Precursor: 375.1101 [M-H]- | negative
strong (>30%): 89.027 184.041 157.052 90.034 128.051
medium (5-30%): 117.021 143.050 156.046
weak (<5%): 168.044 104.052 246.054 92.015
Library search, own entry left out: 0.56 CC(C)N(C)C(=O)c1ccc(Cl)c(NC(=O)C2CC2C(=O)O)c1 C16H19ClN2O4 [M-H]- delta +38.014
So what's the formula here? C20H16N4O4
What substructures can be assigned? carboxylic acid; amide; benzene ring
Translate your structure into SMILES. Cn1nnc2cc(C(=O)Nc3ccc(OCC(=O)O)c4ccccc34)ccc21
What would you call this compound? 2-{[4-(1-methyl-1H-1,2,3-benzotriazole-5-amido)naphthalen-1-yl]oxy}acetic acid
Instrument: Bruker timsTOF Pro 2
Energy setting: 60 eV
Collision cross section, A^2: 180.2
